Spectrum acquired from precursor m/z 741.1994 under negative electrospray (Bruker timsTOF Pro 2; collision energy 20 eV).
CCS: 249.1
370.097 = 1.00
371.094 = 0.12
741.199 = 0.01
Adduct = [2M-H]-
Formula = C16H21NO7S
Fragments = 370.097 C16H20NO7S-
